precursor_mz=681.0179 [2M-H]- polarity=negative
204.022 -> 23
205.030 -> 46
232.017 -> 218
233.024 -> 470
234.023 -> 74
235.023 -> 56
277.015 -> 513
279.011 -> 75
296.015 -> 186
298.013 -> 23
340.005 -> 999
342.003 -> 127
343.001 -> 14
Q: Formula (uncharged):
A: C14H12ClNO5S
Q: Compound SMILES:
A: CS(=O)Cc1cc(NC(=O)c2cc(C(=O)O)co2)ccc1Cl
Q: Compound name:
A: 5-{[4-chloro-3-(methanesulfinylmethyl)phenyl]carbamoyl}furan-3-carboxylic acid
Q: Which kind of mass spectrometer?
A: Bruker timsTOF Pro 2
Q: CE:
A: stepped 20/40/60 eV
Q: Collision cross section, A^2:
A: 267.3
